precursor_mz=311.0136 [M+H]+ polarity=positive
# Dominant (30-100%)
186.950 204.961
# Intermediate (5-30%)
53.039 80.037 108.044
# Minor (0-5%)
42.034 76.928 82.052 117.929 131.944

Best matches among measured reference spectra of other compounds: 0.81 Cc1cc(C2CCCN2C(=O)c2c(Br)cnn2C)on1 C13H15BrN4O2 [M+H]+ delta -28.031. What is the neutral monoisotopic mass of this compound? 310.0065. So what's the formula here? C11H11BrN4O2. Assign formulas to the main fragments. 186.950 C5H4BrN2O+, 108.044 C6H6NO+, 80.037 C4H4N2+, 53.039 C4H5+. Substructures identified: amide; furan; pyrazole; aryl bromide. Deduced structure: c1(C=NNC(=O)c2c(Br)cnn2C)ccc(C)o1. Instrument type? Orbitrap ID-X. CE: NCE 60.
